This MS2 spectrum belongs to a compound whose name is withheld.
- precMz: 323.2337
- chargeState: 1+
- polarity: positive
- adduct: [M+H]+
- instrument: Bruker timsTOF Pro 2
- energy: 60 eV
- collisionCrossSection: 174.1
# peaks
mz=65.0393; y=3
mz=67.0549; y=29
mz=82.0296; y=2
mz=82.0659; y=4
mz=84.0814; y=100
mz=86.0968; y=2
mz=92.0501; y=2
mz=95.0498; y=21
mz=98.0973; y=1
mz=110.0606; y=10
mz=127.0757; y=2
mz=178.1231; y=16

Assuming [M+H]+, what neutral mass results? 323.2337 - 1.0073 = 322.2264 Da.
Taking C18H30N2O3 from the 14 candidates at 10 ppm (+2.4 ppm error, RDBE 5).
Subformula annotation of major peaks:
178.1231 C11H16NO+, loss of C7H15NO2
110.0606 C6H8NO+, loss of C12H23NO2
95.0498 C6H7O+, loss of C12H24N2O2
84.0814 C5H10N+, loss of C13H21NO3; tetrahydropyridinium (piperidine type)
67.0549 C5H7+, loss of C13H24N2O3
Putative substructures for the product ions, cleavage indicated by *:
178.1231 *C1CCCN(C(=O)C2CCCC2*)C1
110.0606 *C(=O)N1CCCC(*)C1
84.0814 *N1CCCCC1
67.0549 *C1CCCC1*
Compound: COC(=O)C1CCCC1C(=O)N1CCCC(N2CCCCC2)C1; Formula: C18H30N2O3
